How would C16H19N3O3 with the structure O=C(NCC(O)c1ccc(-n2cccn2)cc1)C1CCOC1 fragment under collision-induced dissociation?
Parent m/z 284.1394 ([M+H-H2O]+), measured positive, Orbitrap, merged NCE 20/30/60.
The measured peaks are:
> 30 % at m/z 186.1025.
5–30 % at m/z 284.1393 / 169.0759 / 118.0647 / 99.0438 / 71.0488 / 43.0540 / 41.0384.
≤ 5 % at m/z 159.0914 / 157.0758 / 142.0649 / 132.0804 / 117.0569 / 115.0539 / 91.0538 / 69.0330.
